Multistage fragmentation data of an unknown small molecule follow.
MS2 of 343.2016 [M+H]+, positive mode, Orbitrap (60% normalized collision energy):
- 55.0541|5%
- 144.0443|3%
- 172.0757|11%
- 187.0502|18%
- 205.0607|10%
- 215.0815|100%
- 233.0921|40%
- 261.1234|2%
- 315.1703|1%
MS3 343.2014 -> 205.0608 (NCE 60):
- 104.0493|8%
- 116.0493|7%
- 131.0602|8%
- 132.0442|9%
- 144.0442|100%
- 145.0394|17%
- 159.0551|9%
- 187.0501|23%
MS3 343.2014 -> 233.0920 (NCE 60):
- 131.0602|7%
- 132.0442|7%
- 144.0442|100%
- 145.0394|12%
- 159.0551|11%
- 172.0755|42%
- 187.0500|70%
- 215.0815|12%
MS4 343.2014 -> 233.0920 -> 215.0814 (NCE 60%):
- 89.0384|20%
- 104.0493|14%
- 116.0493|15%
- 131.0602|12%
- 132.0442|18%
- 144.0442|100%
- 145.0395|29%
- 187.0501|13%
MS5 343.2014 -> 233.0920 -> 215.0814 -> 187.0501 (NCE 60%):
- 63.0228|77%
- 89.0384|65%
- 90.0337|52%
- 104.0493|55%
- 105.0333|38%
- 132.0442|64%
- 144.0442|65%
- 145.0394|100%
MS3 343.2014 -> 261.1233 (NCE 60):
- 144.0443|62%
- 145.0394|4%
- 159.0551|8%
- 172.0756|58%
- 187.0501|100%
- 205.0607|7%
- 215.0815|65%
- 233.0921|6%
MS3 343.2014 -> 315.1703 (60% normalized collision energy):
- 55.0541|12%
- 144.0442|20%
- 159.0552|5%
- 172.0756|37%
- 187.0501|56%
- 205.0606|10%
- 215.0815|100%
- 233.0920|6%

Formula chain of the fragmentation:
C20H27N2O3+ -(C8H14)-> C12H13N2O3+ -(H2O)-> C12H11N2O2+ -(C2H4)-> C10H7N2O2+
C20H27N2O3+ -(C6H10)-> C14H17N2O3+
C20H27N2O3+ -(C2H4)-> C18H23N2O3+
FORMULA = C20H26N2O3
SMILES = CCOC(=O)c1cnc2ccc(OCC)cc2c1NC1CCCCC1
